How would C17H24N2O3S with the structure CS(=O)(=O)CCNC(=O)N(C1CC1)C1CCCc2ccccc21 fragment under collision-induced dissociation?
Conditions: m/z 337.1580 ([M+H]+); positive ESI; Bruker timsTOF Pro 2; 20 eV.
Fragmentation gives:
m/e: 124.043 131.086 207.081 337.159
INTENSITY: 37 100 9 6
ann: [C3H10NO2S+] [C10H11+] - [C17H25N2O3S+]
CCS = 175.5
